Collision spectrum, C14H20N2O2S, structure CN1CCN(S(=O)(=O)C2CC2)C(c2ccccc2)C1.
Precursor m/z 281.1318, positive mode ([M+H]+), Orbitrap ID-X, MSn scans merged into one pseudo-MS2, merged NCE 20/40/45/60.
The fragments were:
strong (>30%): 134.0963 281.1325
medium (5-30%): 41.0385 91.0542 117.0573 118.0651 119.0729 121.0759 130.0651 131.0729 132.0807 133.0885 144.0807 146.0964 148.0426 176.1310
